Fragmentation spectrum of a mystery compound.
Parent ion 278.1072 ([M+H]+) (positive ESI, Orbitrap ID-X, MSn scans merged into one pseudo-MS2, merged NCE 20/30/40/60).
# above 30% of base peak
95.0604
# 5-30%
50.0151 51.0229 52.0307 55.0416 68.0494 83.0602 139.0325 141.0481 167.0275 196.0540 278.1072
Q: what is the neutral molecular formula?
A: C12H15N5OS
Q: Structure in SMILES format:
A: Cn1nccc1CNC(=O)c1cnc(NC2CC2)s1
